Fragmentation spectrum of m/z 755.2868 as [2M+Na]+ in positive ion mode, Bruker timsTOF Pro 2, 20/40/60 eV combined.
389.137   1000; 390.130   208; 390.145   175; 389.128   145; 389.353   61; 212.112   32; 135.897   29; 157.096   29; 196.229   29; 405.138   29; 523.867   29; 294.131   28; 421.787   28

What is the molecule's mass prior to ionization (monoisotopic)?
366.1492
Deduce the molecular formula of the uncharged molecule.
C20H19FN4O2
Give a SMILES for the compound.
O=C(CCn1cnc2ccccc2c1=O)Nc1ccc2c(c1F)CCNC2
Name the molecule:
N-(5-fluoro-1,2,3,4-tetrahydroisoquinolin-6-yl)-3-(4-oxo-3,4-dihydroquinazolin-3-yl)propanamide
